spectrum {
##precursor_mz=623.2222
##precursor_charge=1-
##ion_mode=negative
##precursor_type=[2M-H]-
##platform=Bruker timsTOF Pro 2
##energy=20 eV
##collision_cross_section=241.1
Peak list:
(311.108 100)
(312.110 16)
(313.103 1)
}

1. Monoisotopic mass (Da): 312.1144
2. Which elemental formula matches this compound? C14H20N2O4S
